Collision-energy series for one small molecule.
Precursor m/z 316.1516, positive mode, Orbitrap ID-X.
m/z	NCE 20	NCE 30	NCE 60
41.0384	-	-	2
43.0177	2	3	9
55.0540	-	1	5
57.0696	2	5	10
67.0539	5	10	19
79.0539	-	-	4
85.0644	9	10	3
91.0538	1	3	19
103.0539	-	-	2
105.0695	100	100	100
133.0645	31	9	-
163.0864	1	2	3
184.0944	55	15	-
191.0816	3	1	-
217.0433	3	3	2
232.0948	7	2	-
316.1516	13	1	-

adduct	[M+H]+
fragments	184.0944 C7H13F3NO+; 133.0645 C9H9O+; 105.0695 C8H9+; 91.0538 C7H7+; 85.0644 C5H9O+; 67.0539 C5H7+; 57.0696 C4H9+
formula	C16H20F3NO2
smiles	O=C(CCc1ccccc1)N(CC(F)(F)F)C1CCOCC1
